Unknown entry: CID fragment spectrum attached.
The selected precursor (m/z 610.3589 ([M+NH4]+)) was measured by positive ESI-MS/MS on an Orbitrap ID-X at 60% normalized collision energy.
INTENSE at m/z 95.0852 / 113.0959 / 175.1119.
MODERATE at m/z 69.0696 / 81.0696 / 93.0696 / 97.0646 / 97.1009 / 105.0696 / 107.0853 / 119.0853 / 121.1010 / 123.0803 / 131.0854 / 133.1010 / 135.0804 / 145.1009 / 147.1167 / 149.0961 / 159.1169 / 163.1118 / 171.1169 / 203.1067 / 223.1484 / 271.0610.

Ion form [M+NH4]+; neutral M computed as 610.3589 - 18.0338 = 592.3251.
Against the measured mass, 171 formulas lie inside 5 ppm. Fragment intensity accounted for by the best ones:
C27H45N8O5P 0.0 ppm, 98%
C35H51Cl2FO2 +0.1 ppm, 98%
C32H48O10 +0.6 ppm, 98%
C33H52O5S2 -0.9 ppm, 98%
Result: C32H48O10 (+0.6 ppm, RDBE 9). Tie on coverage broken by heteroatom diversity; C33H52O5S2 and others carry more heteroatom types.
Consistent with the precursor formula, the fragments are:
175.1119 C12H15O+, loss of C20H37NO9
119.0853 C9H11+, loss of C23H41NO10
113.0959 C7H13O+, loss of C25H39NO9
95.0852 C7H11+, loss of C25H41NO10
69.0696 C5H9+, loss of C27H43NO10; prenyl cation
Structural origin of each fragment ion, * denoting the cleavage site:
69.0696 *CCC(*)(C)C
NP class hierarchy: Terpenoids / Triterpenoids
Organisms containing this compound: Trichosanthes cucumeroides
Formula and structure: C32H48O10; CC(=O)OC(C)(C)CCC(=O)C(C)(O)C1C(O)CC2(C)C3CC=C(C(C)(C)C(=O)O)C(CC(=O)O)C3(C)C(=O)CC12C
